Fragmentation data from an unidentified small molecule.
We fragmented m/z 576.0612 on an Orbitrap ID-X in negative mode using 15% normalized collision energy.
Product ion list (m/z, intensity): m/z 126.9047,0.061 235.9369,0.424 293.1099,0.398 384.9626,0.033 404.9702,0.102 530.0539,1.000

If [M+HCOO]- is correct, the neutral compound is 576.0612 - 44.9982 = 531.0630 Da.
The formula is C21H21F3IN3O2 (-0.1 ppm, RDBE 11).
MS2 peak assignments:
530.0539 C21H20F3IN3O2-, loss of formic acid from the adduct (CH2O2)
235.9369 C6H4FIN-, loss of C16H18F2N2O4
126.9047 I-, loss of C22H22F3N3O4; iodide
Fragment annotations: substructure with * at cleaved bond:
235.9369 *Nc1ccc(I)cc1F
Identified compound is Cobimetinib; C21H21F3IN3O2; O=C(c1ccc(F)c(F)c1Nc1ccc(I)cc1F)N1CC(O)(C2CCCCN2)C1
Class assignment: Benzenoids > Benzene and substituted derivatives > Benzoic acids and derivatives
